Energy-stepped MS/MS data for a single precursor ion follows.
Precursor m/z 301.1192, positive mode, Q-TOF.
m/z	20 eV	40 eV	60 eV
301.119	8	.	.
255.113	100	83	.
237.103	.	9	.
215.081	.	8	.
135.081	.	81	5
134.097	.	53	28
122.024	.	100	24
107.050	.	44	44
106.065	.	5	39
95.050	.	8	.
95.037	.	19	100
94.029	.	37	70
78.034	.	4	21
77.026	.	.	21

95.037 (C5H5NO+) becomes the base peak at high energy, while 255.113 (C15H15N2O2+) holds that role at low energy.
Question: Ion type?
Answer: [M+H]+
Question: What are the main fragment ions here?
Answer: 255.113 C15H15N2O2+, 135.081 C9H11O+, 134.097 C9H12N+, 122.024 C6H4NO2+, 95.037 C5H5NO+, 94.029 C5H4NO+, 78.034 C5H4N+, 77.026 C5H3N+
Question: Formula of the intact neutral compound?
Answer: C16H16N2O4
Question: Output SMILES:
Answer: CC(C)(C(=O)O)c1ccc(NC(=O)c2cc[nH]c(=O)c2)cc1
